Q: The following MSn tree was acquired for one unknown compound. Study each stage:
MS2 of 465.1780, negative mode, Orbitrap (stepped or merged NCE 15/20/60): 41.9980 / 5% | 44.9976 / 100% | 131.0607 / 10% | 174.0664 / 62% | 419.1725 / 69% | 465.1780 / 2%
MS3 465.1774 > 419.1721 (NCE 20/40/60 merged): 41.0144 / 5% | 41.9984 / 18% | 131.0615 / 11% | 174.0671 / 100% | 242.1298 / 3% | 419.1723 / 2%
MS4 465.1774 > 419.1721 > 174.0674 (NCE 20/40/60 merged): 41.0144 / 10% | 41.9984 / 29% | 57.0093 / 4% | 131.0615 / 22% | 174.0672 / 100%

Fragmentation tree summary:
C24H25N4O6- -(CH2O2)-> C23H23N4O4- -(C14H15NO3)-> C9H8N3O-
Q: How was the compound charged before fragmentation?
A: [M+HCOO]-
Q: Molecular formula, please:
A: C23H24N4O4
Q: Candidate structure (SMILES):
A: Cc1ccccc1-c1noc(N2CCC(C(=O)NCc3ccc4c(c3)OCO4)CC2)n1
Q: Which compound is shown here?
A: N-[(2H-1,3-BENZODIOXOL-5-YL)METHYL]-1-[3-(2-METHYLPHENYL)-1,2,4-OXADIAZOL-5-YL]PIPERIDINE-4-CARBOXAMIDE
